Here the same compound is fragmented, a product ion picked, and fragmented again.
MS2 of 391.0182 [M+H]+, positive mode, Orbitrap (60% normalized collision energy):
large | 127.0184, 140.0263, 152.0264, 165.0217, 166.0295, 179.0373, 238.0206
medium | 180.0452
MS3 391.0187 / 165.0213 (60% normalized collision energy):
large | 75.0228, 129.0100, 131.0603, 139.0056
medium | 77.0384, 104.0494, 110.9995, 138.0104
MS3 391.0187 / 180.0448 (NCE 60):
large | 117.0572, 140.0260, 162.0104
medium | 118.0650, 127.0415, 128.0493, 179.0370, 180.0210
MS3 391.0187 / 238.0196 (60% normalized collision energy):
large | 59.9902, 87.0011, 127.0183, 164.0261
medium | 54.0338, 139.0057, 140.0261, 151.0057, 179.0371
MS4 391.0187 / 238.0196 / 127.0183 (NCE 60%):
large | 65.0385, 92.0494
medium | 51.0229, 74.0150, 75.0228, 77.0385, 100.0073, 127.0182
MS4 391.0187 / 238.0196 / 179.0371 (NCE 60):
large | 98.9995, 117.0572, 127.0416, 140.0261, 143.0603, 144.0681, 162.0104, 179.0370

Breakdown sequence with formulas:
C17H13Cl2N4OS+, minus C9H7ClN2OS gives C8H6ClN2+
C17H13Cl2N4OS+, minus C7H4ClNO gives C10H9ClN3S+, minus C4H3N2S gives C6H6ClN+
C17H13Cl2N4OS+, minus C7H4ClNO gives C10H9ClN3S+, minus CHNS gives C9H8ClN2+
1. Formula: C17H12Cl2N4OS
2. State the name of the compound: 1,7-bis(4-chlorophenyl)-2-thioxo-1,2,3,7-tetrahydro[1,2,4]triazolo[1,5-a]pyrazin-6(5H)-one
3. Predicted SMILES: O=C1CN2NC(=S)N(c3ccc(Cl)cc3)C2=CN1c1ccc(Cl)cc1
